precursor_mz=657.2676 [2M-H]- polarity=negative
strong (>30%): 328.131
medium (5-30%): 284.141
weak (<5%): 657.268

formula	C17H19N3O4
precursor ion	C34H37N6O8-
groups	carboxylic acid; amide; benzene ring; pyrazole
smiles	O=C(O)Cc1cccc(NC(=O)c2ccn(C3CCOCC3)n2)c1
instrument	Bruker timsTOF Pro 2
collision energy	20 eV
ccs	248.7
